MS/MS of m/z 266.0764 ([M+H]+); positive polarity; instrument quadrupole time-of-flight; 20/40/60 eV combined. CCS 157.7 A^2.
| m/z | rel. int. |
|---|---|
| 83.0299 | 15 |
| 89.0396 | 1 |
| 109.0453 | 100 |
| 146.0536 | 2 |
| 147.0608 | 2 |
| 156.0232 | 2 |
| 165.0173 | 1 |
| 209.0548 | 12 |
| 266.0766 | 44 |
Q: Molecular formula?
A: C12H12FN3OS
Q: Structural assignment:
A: c1cc(F)ccc1CN(C)C(=O)c1snnc1C
Q: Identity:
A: N-[(4-fluorophenyl)methyl]-N,4-dimethyl-1,2,3-thiadiazole-5-carboxamide
